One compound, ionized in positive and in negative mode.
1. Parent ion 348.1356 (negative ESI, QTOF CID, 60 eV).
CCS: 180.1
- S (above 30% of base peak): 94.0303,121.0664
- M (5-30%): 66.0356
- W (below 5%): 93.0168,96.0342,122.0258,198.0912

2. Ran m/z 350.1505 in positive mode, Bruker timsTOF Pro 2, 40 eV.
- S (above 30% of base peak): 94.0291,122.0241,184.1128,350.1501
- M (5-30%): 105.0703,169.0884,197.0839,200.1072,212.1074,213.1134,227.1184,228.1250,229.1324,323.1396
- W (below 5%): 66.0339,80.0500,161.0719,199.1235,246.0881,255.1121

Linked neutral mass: 349.1429 from 348.1356 as [M-H]-, 349.1432 from 350.1505 as [M+H]+
Based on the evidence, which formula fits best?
C20H19N3O3
MS2 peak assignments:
from the [M+H]+ precursor, 227.1184 C14H15N2O+; 197.0839 C13H11NO+; 184.1128 C13H14N+; 122.0241 C6H4NO2+; 94.0291 C5H4NO+
Proposed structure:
c1(CNC(=O)c2cc[nH]c(=O)c2)ccnc(Oc2ccc(C)c(C)c2)c1
